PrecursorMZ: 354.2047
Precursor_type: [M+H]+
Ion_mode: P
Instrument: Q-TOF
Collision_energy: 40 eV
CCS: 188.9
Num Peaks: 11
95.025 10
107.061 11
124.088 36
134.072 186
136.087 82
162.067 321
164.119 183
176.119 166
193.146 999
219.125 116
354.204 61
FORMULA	C18H23N7O
SMILES	Nc1nc(C2CC2)ncc1C(=O)N1CCCC(c2nnc3n2CCC3)C1
